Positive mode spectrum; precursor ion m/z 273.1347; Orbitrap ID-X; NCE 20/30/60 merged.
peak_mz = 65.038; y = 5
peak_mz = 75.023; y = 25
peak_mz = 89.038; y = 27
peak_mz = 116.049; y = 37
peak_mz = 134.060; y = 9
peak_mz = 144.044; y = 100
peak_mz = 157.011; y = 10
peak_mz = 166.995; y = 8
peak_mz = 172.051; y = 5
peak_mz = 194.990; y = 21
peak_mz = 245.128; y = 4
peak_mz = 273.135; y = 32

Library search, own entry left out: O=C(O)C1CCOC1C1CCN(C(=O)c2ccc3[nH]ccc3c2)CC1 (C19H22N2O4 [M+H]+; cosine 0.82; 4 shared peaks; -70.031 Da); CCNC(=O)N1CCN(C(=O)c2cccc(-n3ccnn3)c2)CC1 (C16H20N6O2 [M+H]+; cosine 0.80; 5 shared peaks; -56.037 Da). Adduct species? [M+H]+. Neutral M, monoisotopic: 272.1273. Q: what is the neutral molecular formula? C14H16N4O2. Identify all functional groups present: amide; methoxy; benzene ring; pyrrolidine. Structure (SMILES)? COC1CCN(C(=O)c2cccc(-n3ccnn3)c2)C1.
